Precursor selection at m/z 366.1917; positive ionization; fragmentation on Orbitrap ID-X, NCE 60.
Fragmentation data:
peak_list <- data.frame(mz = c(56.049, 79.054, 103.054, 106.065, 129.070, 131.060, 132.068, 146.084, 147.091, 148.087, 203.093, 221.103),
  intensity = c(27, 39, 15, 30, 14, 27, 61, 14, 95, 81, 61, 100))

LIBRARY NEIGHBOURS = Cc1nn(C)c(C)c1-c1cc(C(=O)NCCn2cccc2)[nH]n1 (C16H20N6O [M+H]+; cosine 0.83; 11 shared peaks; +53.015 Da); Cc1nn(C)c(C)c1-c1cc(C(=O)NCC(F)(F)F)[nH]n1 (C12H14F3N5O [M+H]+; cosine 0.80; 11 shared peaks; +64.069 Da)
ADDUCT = [M+H]+
FORMULA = C20H23N5O2
PRECURSOR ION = C20H24N5O2+
GROUPS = amide; benzene ring; morpholine; pyrazole
SMILES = Cc1nn(C)c(C)c1-c1cc(C(=O)N2CCOC(c3ccccc3)C2)[nH]n1
